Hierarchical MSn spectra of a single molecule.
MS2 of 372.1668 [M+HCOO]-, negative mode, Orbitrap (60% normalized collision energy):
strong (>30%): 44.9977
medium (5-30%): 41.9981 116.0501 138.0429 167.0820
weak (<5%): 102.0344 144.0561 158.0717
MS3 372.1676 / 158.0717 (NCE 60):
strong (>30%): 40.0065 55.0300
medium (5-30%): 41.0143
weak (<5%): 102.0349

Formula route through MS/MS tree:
C18H22N5O4-, minus C9H14N2O4 gives C9H8N3-
formula: C17H21N5O2
smiles: CNC(=O)C1CCCCN1C(=O)Cn1cnc(-c2ccccc2)n1
